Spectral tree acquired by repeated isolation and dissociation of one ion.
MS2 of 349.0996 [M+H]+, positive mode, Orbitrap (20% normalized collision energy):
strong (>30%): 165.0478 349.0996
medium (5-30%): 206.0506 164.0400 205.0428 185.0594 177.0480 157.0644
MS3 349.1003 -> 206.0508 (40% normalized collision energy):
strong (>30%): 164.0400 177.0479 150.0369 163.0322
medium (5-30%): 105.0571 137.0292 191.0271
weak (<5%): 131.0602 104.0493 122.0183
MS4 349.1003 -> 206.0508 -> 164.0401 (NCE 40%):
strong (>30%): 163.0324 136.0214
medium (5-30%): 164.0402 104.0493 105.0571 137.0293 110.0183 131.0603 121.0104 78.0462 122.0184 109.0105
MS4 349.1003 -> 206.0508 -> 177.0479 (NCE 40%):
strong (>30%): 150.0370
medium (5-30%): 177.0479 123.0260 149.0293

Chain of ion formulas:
C20H17N2O2S+ -(C10H7O)-> C10H10N2OS+ -(C2H2O)-> C8H8N2S+
C20H17N2O2S+ -(C10H7O)-> C10H10N2OS+ -(CHO)-> C9H9N2S+
Q: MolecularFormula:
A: C20H16N2O2S
Q: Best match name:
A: N-(6-methyl-1,3-benzothiazol-2-yl)-2-(1-naphthyloxy)acetamide
Q: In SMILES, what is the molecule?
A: Cc1ccc2nc(NC(=O)COc3cccc4ccccc34)sc2c1
